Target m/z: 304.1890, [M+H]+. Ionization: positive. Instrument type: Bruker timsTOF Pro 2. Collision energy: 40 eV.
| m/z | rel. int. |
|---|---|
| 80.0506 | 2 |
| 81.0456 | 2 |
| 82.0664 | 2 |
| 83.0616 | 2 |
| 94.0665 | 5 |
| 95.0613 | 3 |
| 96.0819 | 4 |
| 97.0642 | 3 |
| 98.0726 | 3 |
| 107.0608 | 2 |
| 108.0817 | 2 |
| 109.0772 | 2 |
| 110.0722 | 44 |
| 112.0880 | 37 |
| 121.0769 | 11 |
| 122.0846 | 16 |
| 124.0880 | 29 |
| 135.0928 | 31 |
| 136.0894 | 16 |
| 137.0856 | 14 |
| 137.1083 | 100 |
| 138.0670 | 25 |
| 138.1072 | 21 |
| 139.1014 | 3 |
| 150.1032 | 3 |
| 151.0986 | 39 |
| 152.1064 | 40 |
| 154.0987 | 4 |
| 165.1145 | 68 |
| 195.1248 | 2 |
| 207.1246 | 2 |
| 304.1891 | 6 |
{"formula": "C14H21N7O", "rdbe": "8", "smiles": "CCc1nnc2n1CCN(CC(=O)Nc1cc(C)nn1C)C2"}
